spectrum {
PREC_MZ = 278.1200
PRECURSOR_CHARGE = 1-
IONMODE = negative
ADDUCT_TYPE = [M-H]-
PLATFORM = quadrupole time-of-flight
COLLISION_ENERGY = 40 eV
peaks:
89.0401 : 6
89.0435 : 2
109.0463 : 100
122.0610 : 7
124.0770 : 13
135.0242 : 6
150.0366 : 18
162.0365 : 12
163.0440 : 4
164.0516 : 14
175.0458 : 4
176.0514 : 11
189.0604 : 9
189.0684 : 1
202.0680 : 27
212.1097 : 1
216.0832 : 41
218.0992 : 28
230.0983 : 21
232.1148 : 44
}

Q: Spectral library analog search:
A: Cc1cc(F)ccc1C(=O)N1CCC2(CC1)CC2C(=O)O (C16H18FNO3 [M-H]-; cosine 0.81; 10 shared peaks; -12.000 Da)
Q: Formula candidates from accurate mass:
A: C15H18FNO3 (+0.7 ppm), C9H19FN5O2P (+4.4 ppm), C18H17NO2 (+4.8 ppm), C13H17F4NO (+9.5 ppm); 18 CHNOPSFCl formulas within 10 ppm
Q: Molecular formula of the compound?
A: C15H18FNO3
Q: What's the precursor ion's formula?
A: C15H17FNO3-
Q: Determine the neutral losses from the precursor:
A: CH2O2 (formic acid (or H2O + CO)) to 232.1148
Q: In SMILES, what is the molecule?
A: Cc1cc(F)ccc1C(=O)N1CCCC(C)C1C(=O)O
